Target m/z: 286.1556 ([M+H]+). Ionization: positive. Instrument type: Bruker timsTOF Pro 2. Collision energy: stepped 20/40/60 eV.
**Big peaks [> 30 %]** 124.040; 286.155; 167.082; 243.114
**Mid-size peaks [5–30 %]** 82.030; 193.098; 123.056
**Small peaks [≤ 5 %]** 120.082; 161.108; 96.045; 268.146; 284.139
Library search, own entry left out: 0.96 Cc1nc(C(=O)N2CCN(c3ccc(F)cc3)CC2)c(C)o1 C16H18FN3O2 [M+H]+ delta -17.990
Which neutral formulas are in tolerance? C16H19N3O2 (+2.1 ppm), C15H24ClNO2 (-4.3 ppm), C9H24FN5S2 (+9.1 ppm); 21 CHNOPSFCl formulas within 10 ppm
MolecularFormula: C16H19N3O2
Groups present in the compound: amide, aniline nitrogen, benzene ring, piperazine
Output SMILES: c1ccc(N2CCN(C(=O)c3nc(C)oc3C)CC2)cc1
